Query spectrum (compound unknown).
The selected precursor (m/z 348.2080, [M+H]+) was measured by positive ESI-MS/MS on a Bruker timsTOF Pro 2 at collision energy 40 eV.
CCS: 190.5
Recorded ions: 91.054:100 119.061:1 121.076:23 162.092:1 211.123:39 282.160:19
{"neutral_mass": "347.1998", "diagnostic_ions": "91.054 = benzyl/tropylium", "formula": "C22H25N3O", "groups": "amide, benzene ring, pyrazole", "smiles": "C1C2C=CC1C(C(=O)NC1CCCc3c1cnn3Cc1ccccc1)C2"}
